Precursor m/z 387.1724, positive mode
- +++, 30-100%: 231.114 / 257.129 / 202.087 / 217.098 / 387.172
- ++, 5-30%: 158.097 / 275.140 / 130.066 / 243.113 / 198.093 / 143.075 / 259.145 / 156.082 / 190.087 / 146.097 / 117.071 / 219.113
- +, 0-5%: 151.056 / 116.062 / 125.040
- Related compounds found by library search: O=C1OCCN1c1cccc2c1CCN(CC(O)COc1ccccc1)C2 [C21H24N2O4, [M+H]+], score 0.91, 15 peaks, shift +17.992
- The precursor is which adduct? [M+H]+
- Possible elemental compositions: C21H23FN2O4 (+2.4 ppm), C14H20F2N8O3 (+6.4 ppm), C18H23N6O2P (+8.1 ppm); 106 CHNOPSFCl formulas within 10 ppm
- Which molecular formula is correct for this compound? C21H23FN2O4
- Peak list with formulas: 243.113 C14H15N2O2+, 219.113 C12H15N2O2+, 198.093 C10H13FNO2+, 158.097 C8H13FNO+, 156.082 C8H11FNO+, 151.056 C9H8FO+, 125.040 C7H6FO+, 116.062 C9H8+
- What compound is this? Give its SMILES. O=C1OCCN1c1cccc2c1CCN(CC(O)COc1ccc(F)cc1)C2
- Instrument: Bruker timsTOF Pro 2
- CE: 40 eV
- CCS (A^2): 190.5
